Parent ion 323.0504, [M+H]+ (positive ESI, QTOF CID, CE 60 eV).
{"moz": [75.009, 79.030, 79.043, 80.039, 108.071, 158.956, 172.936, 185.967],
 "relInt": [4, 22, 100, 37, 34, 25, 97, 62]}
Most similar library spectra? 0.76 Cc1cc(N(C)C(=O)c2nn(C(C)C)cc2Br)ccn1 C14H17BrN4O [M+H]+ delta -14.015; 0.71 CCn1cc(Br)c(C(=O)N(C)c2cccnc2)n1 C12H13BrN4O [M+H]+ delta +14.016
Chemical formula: C13H15BrN4O
Unsaturation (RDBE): 8
Translate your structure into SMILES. CCn1ncc(Br)c1C(=O)N(C)c1ccnc(C)c1
